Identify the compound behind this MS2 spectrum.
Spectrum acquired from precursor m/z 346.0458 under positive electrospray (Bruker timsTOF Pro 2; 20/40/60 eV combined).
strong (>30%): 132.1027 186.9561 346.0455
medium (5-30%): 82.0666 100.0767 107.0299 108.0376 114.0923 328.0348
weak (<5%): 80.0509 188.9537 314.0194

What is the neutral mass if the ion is [M+H]+? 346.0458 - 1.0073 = 345.0385 Da.
The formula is C14H17BrFNO3 (+2.7 ppm, RDBE 6).
Major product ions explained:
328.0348 C14H16BrFNO2+, loss of water (H2O)
186.9561 C7H5BrF+, loss of C7H13NO3
132.1027 C6H14NO2+, loss of C8H4BrFO
114.0923 C6H12NO+, loss of C8H6BrFO2
108.0376 C7H5F+, loss of C7H13BrNO3
107.0299 C7H4F+, loss of C7H14BrNO3
100.0767 C5H10NO+, loss of C9H8BrFO2
82.0666 C5H8N+, loss of C9H10BrFO3
Bond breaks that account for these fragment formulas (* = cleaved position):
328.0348 *CC1CC(OC)CN1C(=O)Cc1ccc(F)cc1Br
186.9561 *Cc1ccc(F)cc1Br
132.1027 *N1CC(OC)CC1CO
114.0923 *CC1CC(OC)CN1*
Correct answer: COC1CC(CO)N(C(=O)Cc2ccc(F)cc2Br)C1 with formula C14H17BrFNO3
Be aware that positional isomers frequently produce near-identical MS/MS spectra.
